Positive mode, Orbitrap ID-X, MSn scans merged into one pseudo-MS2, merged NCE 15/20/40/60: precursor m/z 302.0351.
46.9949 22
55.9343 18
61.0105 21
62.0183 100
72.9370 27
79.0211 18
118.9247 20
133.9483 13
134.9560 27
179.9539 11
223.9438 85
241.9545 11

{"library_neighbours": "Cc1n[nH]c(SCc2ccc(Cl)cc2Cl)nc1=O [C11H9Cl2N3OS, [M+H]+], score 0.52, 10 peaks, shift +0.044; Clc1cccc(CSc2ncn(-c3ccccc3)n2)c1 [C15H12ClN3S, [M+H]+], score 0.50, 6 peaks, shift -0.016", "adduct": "[M+H]+", "formula": "C13H13Cl2NO3", "smiles": "O=C(O)c1cc(Cl)c(Cl)cc1C(=O)N1CCCCC1", "name": "4,5-dichloro-2-(piperidin-1-ylcarbonyl)benzoic acid"}
